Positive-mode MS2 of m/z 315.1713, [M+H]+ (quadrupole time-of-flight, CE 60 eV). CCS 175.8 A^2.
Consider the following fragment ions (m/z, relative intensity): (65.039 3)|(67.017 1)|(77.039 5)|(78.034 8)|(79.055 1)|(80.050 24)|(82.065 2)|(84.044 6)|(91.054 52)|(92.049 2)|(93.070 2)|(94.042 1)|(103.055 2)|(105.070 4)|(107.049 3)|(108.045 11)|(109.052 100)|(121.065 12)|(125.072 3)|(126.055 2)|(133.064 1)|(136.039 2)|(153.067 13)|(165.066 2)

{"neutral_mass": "314.1630", "fragments": "109.052 C6H7NO+; 91.054 C7H7+; 80.050 C5H6N+", "diagnostic_ions": "77.039 = phenyl", "formula": "C18H22N2O3", "rdbe": "9", "groups": "amide, methoxy, benzene ring, pyridine", "smiles": "COc1ccccc1C(C)(C)CNC(=O)c1ccn(C)c(=O)c1"}
